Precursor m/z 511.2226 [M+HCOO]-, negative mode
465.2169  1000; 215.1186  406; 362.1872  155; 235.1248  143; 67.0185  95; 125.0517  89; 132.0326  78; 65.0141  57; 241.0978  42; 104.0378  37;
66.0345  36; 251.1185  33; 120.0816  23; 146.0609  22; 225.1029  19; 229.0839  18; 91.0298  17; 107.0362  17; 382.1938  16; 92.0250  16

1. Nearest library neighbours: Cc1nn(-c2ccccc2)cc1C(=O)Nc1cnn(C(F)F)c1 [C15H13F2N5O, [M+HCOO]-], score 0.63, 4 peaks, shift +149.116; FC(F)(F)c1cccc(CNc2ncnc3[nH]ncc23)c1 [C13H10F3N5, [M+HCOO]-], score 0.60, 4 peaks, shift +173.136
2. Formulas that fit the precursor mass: C23H27FN8O2 (+0.6 ppm), C21H32FN6O3P (-2.9 ppm), C24H44Cl2S2 (-3.8 ppm), C20H39N2O6PS (-4.8 ppm); 95 CHNOPSFCl formulas within 5 ppm
3. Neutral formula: C23H27FN8O2
4. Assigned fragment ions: 465.2169 C23H26FN8O2-, 235.1248 C13H16FN2O-, 215.1186 C13H15N2O-, 125.0517 C6H6FN2-, 67.0185 C4H3O-
5. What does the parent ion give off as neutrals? CH2O2 (formic acid from the adduct) to 465.2169
6. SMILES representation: O=C(Nc1ccc(F)c(NC(=O)C2CCCCC2)c1)C1CCN(c2ccc3nnnn3n2)CC1
7. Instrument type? Orbitrap ID-X, MSn scans merged into one pseudo-MS2
8. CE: NCE 15/20/40/60 merged
